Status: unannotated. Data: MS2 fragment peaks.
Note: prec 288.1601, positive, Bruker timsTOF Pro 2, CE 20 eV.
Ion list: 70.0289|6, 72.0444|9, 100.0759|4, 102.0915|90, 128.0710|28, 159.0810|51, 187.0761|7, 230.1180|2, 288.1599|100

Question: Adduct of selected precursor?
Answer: [M+H]+
Question: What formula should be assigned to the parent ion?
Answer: C17H22NO3+
Question: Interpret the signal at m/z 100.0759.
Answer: C5H10NO+
Question: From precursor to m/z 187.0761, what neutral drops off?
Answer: C5H11NO
Question: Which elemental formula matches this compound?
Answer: C17H21NO3
Question: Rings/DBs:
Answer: 8
Question: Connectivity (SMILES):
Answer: c12ccc(C)c(C)c1occ2CC(=O)N1CCOCC1C
